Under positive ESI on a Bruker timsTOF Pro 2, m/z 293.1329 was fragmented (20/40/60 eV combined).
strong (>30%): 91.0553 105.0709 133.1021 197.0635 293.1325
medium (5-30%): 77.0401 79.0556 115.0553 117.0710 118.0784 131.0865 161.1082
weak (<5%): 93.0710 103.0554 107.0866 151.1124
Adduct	[M+H]+
Neutral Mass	292.1245
Precursor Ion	C15H21N2O2S+
Formula	C15H20N2O2S
Rdbe	7
Smiles	n1(S(=O)(=O)c2ccc(C(C)(C)C)cc2)ccnc1CC
